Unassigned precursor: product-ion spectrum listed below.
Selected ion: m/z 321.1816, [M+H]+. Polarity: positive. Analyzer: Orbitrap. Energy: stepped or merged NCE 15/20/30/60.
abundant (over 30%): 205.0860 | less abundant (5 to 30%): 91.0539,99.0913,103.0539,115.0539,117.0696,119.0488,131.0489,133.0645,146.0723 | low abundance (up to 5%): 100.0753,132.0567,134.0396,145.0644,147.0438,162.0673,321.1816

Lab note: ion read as [M+H]+, so M = 321.1816 - 1.0073 = 320.1743 Da.
Mass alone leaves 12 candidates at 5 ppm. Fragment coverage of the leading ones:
C10H24N8O2S +0.1 ppm, 63%
C18H20N6 -1.9 ppm, 25%
C17H24N2O4 +2.2 ppm, 99%
C20H23F3 -2.7 ppm, 17%
C12H25ClN6O2 +4.9 ppm, 57%
Of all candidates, C17H24N2O4 explains the product ions best (+2.2 ppm, RDBE 7).
Key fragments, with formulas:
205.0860 C12H13O3+, loss of C5H12N2O
146.0723 C10H10O+, loss of C7H15N2O3
131.0489 C9H7O+, loss of C8H18N2O3
115.0539 C9H7+, loss of C8H18N2O4
99.0913 C5H11N2+, loss of C12H14O4
Parts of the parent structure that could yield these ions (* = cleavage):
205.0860 *C(=O)c1cc(CC=C)c(OC)c(OC)c1
Candidate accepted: C=CCc1cc(C(=O)NCCCC(=O)NC)cc(OC)c1OC, C17H24N2O4.
